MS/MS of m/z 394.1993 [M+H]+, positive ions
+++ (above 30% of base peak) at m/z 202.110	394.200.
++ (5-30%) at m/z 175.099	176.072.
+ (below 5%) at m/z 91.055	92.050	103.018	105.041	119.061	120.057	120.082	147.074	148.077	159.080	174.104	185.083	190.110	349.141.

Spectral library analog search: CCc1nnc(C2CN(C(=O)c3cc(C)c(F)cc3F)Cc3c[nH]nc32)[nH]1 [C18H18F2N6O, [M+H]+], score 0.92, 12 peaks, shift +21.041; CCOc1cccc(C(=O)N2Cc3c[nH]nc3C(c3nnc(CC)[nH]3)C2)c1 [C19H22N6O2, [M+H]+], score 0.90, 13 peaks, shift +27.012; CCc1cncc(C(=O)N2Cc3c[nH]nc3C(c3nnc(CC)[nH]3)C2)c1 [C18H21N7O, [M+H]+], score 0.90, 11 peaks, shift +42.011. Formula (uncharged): C20H23N7O2. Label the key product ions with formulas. 202.110 C10H12N5+; 176.072 C10H10NO2+; 175.099 C9H11N4+. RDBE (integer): 13. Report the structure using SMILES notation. CCc1nnc(C2CN(C(=O)c3ccc(C(=O)N(C)C)cc3)Cc3c[nH]nc32)[nH]1. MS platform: Bruker timsTOF Pro 2. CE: stepped 20/40/60 eV. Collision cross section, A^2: 188.4.
